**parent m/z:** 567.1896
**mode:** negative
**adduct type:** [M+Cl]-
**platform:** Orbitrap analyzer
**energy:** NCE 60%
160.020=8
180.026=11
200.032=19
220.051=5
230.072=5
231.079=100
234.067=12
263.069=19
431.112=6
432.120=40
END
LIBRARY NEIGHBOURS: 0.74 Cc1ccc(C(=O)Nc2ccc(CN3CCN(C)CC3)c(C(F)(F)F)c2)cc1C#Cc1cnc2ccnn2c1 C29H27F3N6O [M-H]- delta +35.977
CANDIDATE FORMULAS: C29H27F3N6O (+0.7 ppm), C16H37F4N6O5PS (-3.4 ppm), C26H36N4O4S2 (+4.5 ppm); 204 CHNOPSFCl formulas within 5 ppm
FORMULA: C29H27F3N6O
CLASS: Anilides
NAME: Ponatinib
SMILES: Cc1ccc(C(=O)Nc2ccc(CN3CCN(C)CC3)c(C(F)(F)F)c2)cc1C#Cc1cnc2cccnn12
